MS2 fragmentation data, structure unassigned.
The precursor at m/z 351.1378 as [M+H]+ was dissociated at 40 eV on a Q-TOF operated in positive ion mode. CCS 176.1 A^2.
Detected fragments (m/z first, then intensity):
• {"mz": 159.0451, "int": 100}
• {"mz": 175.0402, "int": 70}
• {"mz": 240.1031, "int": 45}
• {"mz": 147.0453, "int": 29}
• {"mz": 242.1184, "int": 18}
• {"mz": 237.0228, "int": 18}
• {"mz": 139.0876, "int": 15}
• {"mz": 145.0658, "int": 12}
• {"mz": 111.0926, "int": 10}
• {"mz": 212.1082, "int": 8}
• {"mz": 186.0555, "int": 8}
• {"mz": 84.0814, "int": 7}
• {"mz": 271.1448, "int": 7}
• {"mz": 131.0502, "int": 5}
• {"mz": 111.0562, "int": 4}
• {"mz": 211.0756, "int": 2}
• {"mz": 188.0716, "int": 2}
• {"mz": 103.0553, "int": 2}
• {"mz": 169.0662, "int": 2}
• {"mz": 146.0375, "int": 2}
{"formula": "C17H22N2O4S", "smiles": "c1(C(=O)N2CCCC(NC)C2)oc2ccccc2c1CS(C)(=O)=O", "name": "1-[3-(methanesulfonylmethyl)-1-benzofuran-2-carbonyl]-N-methylpiperidin-3-amine"}
